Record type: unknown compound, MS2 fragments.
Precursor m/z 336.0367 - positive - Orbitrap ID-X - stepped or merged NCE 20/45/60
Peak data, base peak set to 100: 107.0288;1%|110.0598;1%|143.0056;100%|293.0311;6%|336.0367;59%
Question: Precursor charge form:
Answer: [M+H]+
Question: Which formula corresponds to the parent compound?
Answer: C15H11ClFN3OS
Question: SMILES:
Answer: Cc1cccn2c(=O)nc(SCc3c(F)cccc3Cl)nc12
